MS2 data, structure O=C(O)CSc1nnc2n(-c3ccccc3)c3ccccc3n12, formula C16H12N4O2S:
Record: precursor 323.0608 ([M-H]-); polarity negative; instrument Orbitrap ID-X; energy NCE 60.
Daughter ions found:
Mass = 156.0433,233.0823,157.0510,206.0710,57.9750
INTENSITY = 100,38,7,4,2
ion = C8H4N4-,C14H9N4-,C8H5N4-,-,-
